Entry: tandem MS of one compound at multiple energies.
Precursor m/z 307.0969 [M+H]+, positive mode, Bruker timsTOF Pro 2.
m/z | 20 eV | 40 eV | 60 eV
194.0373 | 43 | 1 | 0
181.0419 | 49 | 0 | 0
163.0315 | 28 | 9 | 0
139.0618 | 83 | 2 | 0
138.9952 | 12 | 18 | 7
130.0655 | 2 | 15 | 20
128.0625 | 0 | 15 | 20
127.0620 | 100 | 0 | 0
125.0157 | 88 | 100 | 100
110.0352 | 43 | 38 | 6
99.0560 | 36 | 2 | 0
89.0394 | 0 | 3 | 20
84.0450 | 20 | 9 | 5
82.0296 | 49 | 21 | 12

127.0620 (C4H7N4O+) is most intense at low collision energy but is overtaken by 125.0157 (C7H6Cl+) at high collision energy.
1. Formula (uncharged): C14H15ClN4O2
2. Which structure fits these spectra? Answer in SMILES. Cn1cc(C(=O)N2CCC(O)C2c2ccc(Cl)cc2)nn1
